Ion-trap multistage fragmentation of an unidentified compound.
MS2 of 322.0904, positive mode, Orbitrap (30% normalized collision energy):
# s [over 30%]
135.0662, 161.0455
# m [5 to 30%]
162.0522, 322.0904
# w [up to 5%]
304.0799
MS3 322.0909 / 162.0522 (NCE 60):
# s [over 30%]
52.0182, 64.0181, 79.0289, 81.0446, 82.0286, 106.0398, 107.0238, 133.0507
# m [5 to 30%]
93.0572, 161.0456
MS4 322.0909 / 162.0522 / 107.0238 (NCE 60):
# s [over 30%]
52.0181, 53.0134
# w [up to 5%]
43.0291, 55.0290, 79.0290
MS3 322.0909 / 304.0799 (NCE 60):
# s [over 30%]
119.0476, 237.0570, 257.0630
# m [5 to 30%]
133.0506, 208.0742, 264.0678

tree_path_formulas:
C14H11F3N5O+, minus C7H4N4O gives C7H7F3N+
C14H11F3N5O+, minus H2O gives C14H9F3N5+
The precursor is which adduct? [M+H]+. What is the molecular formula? C14H10F3N5O. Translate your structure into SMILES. O=C(Nc1cccc(C(F)(F)F)c1)Nc1cccn2ncnc12. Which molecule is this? 3-{[1,2,4]TRIAZOLO[1,5-A]PYRIDIN-8-YL}-1-[3-(TRIFLUOROMETHYL)PHENYL]UREA.
